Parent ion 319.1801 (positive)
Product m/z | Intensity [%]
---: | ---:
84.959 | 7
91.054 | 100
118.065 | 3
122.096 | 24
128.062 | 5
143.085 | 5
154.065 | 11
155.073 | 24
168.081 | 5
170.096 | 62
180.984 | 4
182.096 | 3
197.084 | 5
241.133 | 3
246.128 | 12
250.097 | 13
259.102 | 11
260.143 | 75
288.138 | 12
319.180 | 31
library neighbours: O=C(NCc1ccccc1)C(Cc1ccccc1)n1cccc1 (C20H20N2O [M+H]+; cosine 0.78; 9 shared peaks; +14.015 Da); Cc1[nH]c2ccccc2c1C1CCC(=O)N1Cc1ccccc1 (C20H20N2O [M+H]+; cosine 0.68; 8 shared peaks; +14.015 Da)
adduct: [M+H]+
neutral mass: 318.1732
formula: C21H22N2O
precursor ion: C21H23N2O+
fragments: 170.096 C12H12N+, 122.096 C8H12N+, 91.054 C7H7+
smiles: Cc1ccc(-n2cccc2CC(=O)N(C)Cc2ccccc2)cc1
instrument: Orbitrap ID-X
collision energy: merged NCE 20/30/60
